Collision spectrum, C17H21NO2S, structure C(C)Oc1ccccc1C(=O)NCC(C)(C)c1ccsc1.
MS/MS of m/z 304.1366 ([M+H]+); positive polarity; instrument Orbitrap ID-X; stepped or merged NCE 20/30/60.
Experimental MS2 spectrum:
55.0176 = 2
65.0383 = 2 C5H5+
91.0540 = 4 C7H7+
93.0696 = 10 C7H9+
97.0104 = 13
103.0540 = 6 C8H7+
121.0282 = 34 C7H5O2+
121.0644 = 39 C8H9O+
131.0489 = 10 C9H7O+
149.0592 = 100 C9H9O2+
304.1364 = 18 C17H22NO2S+
